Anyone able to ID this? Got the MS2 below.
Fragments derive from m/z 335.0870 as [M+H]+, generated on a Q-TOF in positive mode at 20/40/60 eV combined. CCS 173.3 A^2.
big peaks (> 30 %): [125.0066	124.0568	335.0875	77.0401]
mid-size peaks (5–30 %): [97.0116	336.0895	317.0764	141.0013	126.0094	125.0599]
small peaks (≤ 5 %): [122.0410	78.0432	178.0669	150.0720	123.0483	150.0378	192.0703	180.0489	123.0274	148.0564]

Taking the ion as [M+H]+, the neutral mass is 335.0870 - 1.0073 = 334.0797 Da.
Tolerance 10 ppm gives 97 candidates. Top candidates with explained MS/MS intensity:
C13H16F2N2O4S -0.5 ppm, 96%
C11H10F4N6O2 -1.2 ppm, 96%
C16H15FN2O3S +2.9 ppm, 96%
C16H18N2O2S2 -3.7 ppm, 96%
On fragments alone C16H15FN2O3S and C11H10F4N6O2 are a draw. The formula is C16H15FN2O3S (+2.9 ppm, RDBE 10).
Annotated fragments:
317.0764 C16H14FN2O2S+, loss of water (H2O)
124.0568 C7H7FN+, loss of C9H9NO3S
122.0410 C7H5FN+, loss of C9H11NO3S
The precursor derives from N-[1-(2-fluorophenyl)-2-oxopyrrolidin-3-yl]benzenesulfonamide (C16H15FN2O3S), SMILES O=C1C(NS(=O)(=O)c2ccccc2)CCN1c1ccccc1F.
